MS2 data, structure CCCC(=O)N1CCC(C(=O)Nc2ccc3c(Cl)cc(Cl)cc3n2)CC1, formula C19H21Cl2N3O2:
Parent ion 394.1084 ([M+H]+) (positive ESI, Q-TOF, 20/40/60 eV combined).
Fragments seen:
s above 30% of base peak: 112.0760 [C6H10NO+] 394.1083 [C19H22Cl2N3O2+] 212.9986 [C9H7Cl2N2+] 84.0808 [C5H10N+]
m 5-30%: 195.9720 [C9H4Cl2N+] 94.0654 [C6H8N+]
w below 5%: 182.1179 [C10H16NO2+] 324.0660 [C15H16Cl2N3O+]
